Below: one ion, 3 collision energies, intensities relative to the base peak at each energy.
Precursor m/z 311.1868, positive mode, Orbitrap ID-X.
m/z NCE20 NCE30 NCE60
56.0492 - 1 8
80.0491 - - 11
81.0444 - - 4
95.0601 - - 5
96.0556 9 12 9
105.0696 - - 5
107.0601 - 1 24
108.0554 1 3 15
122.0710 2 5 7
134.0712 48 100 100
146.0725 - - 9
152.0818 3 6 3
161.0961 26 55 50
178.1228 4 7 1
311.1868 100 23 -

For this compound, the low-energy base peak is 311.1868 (C18H23N4O+) and the high-energy base peak is 134.0712 (C7H8N3+).
- Precursor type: [M+H]+
- Proposed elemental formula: C18H22N4O
- What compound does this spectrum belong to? N-[1-(4-tert-butylbenzoyl)azetidin-3-yl]pyrimidin-4-amine
- Compound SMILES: CC(C)(C)c1ccc(C(=O)N2CC(Nc3ccncn3)C2)cc1
